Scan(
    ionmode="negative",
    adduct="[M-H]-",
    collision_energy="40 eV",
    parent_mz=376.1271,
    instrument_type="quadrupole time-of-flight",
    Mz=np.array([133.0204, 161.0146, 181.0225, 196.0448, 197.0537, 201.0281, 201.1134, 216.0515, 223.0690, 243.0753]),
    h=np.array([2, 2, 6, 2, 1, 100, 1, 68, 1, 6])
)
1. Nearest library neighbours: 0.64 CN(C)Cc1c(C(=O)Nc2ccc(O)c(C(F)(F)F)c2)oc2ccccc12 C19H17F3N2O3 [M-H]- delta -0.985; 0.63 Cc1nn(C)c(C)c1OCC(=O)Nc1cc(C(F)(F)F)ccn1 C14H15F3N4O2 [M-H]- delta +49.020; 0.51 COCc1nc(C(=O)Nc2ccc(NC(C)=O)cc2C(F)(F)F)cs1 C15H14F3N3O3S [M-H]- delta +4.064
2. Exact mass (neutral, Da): 377.1351
3. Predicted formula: C19H18F3N3O2
4. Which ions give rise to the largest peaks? 216.0515 C9H7F3N2O-, 201.0281 C8H4F3N2O-, 181.0225 C8H3F2N2O-
5. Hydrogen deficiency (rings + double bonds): 11
6. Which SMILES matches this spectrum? CC(=O)Nc1ccc(NC2CCN(c3ccccc3)C2=O)c(C(F)(F)F)c1
7. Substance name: N-{4-[(2-oxo-1-phenylpyrrolidin-3-yl)amino]-3-(trifluoromethyl)phenyl}acetamide
